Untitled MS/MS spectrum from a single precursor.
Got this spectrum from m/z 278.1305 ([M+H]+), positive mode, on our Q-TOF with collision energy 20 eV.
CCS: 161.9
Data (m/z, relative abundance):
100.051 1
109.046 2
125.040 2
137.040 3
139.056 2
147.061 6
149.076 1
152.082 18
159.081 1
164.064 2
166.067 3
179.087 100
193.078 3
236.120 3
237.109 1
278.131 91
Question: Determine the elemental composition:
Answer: C14H16FN3O2
Question: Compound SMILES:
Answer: COc1ccc(C2CCCN2c2nnc(C)o2)cc1F
